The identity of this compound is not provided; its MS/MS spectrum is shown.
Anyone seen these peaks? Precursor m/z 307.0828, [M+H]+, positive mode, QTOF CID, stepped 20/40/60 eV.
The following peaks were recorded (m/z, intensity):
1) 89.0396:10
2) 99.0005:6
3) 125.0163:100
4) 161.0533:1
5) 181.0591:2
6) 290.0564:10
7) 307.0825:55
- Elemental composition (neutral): C13H14ClF3N2O
- Write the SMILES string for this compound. NC(=O)C1CN(Cc2cccc(Cl)c2)CC1C(F)(F)F
